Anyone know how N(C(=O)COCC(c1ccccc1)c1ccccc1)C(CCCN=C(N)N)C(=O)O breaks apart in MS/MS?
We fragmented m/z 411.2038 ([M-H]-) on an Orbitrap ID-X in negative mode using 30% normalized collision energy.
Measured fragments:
Major, > 30 %:
145.0979 [C6H13N2O2-], 189.0875, 231.1091 [C8H15N4O4-]
Moderate, 5–30 %:
171.0769 [C7H11N2O3-], 173.1039 [C6H13N4O2-], 214.0824 [C8H12N3O4-], 369.1808, 411.2028 [C22H27N4O4-]
